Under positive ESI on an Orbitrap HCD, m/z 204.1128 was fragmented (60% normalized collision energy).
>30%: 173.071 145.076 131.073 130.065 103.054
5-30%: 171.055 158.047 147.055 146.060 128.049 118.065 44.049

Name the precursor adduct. [M+H]+
Which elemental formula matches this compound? C11H13N3O
Which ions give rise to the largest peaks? 173.071 C10H9N2O+; 171.055 C10H7N2O+; 158.047 C9H6N2O+; 147.055 C8H7N2O+; 146.060 C9H8NO+; 145.076 C9H9N2+; 44.049 C2H6N+
Equivalents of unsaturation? 7
What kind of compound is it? Organoheterocyclic compounds > Benzimidazoles
Assigned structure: c12cccc3c1n(c(=O)[nH]2)CC(NC)C3
Compound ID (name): Sumanirole
